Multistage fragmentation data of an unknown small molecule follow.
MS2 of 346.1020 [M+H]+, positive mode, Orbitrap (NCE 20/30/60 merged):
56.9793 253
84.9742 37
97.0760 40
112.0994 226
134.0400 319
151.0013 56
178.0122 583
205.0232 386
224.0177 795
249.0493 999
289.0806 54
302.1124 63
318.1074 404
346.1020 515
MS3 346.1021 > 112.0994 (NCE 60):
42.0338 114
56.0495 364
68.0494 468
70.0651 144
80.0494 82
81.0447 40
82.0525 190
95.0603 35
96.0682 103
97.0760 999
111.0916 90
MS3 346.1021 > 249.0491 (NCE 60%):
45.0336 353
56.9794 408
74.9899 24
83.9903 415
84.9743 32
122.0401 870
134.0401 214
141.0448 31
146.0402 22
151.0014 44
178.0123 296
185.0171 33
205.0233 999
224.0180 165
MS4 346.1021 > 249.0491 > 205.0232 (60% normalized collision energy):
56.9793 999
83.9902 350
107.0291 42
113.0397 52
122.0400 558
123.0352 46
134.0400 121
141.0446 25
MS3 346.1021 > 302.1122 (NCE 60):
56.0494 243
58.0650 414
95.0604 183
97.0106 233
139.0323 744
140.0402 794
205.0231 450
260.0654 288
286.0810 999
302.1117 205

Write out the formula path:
C17H17FN3O2S+ -(C11H5FNO2S)-> C6H12N2+
C17H17FN3O2S+ -(C5H7NO)-> C12H10FN2OS+ -(C2H4O)-> C10H6FN2S+
C17H17FN3O2S+ -(CO2)-> C16H17FN3S+
Formula	C17H16FN3O2S
Smiles	O=C(c1csc(-c2ccc(F)cc2)n1)N1CCN(C2CC2)C(=O)C1
